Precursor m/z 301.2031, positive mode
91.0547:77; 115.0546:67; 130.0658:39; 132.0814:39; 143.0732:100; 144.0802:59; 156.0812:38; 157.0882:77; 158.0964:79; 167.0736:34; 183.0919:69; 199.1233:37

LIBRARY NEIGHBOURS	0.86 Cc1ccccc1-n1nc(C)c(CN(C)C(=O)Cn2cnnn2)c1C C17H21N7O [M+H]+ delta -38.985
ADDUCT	[M+H]+
FORMULA	C17H24N4O
PRECURSOR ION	C17H25N4O+
FRAGMENTS	199.1233 C13H15N2+; 183.0919 C12H11N2+; 167.0736 C12H9N+; 156.0812 C11H10N+; 91.0547 C7H7+
NAME	N-{[3,5-dimethyl-1-(2-methylphenyl)-1H-pyrazol-4-yl]methyl}-2-(dimethylamino)acetamide
SMILES	C(C(=O)NCc1c(C)nn(-c2ccccc2C)c1C)N(C)C
INSTRUMENT	Bruker timsTOF Pro 2
COLLISION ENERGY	60 eV
CCS	176.2
